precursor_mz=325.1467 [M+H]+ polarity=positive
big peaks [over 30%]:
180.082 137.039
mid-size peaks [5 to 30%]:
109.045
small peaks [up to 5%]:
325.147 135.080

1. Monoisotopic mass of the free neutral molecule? 324.1386
2. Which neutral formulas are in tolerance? C12H22ClF5N2 (+0.8 ppm), C18H17FN4O (+2.4 ppm), C10H24N6O2S2 (-2.4 ppm), C16H22FN2O2P (-2.7 ppm), C8H15F3N10O (+3.7 ppm); 24 CHNOPSFCl formulas within 5 ppm
3. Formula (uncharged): C18H17FN4O
4. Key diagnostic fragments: 109.045 = fluorobenzyl
5. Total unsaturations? 12
6. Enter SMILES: Cc1cccc(C(=O)NCCn2cc(-c3ccccc3)nn2)c1F
7. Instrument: Orbitrap ID-X
8. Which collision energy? merged NCE 15/20/60
